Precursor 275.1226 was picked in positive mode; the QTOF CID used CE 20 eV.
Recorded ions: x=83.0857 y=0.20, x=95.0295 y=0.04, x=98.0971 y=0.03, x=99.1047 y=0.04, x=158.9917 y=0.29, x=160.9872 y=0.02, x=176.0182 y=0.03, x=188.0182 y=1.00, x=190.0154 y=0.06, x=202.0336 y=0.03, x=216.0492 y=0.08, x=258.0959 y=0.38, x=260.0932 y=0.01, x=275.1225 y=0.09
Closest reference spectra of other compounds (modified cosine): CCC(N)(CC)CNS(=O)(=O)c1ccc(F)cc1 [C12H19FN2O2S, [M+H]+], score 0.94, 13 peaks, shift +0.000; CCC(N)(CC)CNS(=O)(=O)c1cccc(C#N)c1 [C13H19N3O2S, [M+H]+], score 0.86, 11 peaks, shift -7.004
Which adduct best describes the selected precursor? [M+H]+
Formula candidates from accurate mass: C12H19FN2O2S (+0.7 ppm), C14H23ClOS (-1.8 ppm), C10H21F2O4P (+2.8 ppm), C17H16F2O (-5.8 ppm); 26 CHNOPSFCl formulas within 10 ppm
Give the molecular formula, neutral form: C12H19FN2O2S
MS2 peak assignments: 258.0959 C12H17FNO2S+, 188.0182 C7H7FNO2S+, 158.9917 C6H4FO2S+
Substructures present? primary amine, sulfonamide, benzene ring, aryl fluoride
Elucidated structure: CCC(N)(CC)CNS(=O)(=O)c1cccc(F)c1
